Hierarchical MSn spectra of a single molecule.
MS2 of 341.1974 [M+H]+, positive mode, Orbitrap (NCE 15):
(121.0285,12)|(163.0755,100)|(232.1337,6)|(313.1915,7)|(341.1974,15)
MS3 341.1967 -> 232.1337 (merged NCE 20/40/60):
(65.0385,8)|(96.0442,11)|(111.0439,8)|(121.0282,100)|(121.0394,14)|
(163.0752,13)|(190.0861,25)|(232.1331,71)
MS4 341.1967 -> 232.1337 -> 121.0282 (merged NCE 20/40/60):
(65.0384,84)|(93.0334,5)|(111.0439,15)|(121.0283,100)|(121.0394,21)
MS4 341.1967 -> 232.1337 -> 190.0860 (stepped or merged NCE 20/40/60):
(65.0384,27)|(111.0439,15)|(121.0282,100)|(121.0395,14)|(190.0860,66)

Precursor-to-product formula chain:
C19H25N4O2+ -(C5H7N3)-> C14H18NO2+ -(C7H13N)-> C7H5O2+
C19H25N4O2+ -(C5H7N3)-> C14H18NO2+ -(C3H6)-> C11H12NO2+
Q: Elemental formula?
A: C19H24N4O2
Q: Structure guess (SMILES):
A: CC(C)Oc1ccc(C(=O)N2CCC(n3cc(C4CC4)nn3)C2)cc1
